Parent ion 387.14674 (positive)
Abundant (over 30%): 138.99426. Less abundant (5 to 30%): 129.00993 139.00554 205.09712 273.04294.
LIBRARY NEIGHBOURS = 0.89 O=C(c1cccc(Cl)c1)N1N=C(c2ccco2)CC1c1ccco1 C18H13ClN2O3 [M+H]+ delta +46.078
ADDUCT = [M+H]+
FORMULA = C21H23ClN2O3
SMILES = CCCN1C(=O)C(C)(C)COc2ccc(NC(=O)c3ccc(Cl)cc3)cc21
INSTRUMENT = Orbitrap ID-X
COLLISION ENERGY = NCE 60%
